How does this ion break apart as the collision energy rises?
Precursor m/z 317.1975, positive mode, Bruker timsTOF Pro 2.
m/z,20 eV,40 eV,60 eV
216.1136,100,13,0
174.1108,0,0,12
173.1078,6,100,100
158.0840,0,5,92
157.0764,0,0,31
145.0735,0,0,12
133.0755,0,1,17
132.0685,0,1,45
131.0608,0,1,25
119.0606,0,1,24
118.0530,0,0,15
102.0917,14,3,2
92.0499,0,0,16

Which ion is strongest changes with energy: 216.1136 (C12H14N3O+) at the low end, 173.1078 (C11H13N2+) at the high end.
- Which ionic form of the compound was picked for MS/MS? [M+H]+
- Major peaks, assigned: 216.1136 C12H14N3O+, 173.1078 C11H13N2+, 158.0840 C10H10N2+, 157.0764 C10H9N2+, 132.0685 C8H8N2+, 131.0608 C8H7N2+, 119.0606 C7H7N2+, 118.0530 C7H6N2+
- Suggest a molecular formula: C17H24N4O2
- Which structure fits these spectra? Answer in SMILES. CC(C)C(NC(=O)N1CCCC(O)C1)c1nc2ccccc2[nH]1
- Best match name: N-[1-(1H-1,3-benzodiazol-2-yl)-2-methylpropyl]-3-hydroxypiperidine-1-carboxamide
